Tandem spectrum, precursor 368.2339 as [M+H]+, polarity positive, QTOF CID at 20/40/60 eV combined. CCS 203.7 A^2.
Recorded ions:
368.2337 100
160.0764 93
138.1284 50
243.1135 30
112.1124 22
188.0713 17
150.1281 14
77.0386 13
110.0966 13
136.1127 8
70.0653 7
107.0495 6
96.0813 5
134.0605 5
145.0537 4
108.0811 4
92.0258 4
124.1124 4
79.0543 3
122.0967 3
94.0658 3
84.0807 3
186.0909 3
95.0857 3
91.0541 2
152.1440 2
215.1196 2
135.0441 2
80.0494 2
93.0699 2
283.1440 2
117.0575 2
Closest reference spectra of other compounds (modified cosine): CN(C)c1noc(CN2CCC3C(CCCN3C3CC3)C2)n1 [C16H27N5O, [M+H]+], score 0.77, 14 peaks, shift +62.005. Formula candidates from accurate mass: C15H29N9S (-0.1 ppm), C14H31ClFN7O (+1.0 ppm), C22H29N3O2 (+1.8 ppm), C19H30F5N (-8.8 ppm); 33 CHNOPSFCl formulas within 10 ppm. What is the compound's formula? C22H29N3O2. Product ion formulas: 243.1135 C14H15N2O2+; 160.0764 C10H10NO+; 138.1284 C9H16N+. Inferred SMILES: COc1ccc(-c2cc(CN3CCC4C(CCCN4C4CC4)C3)on2)cc1.
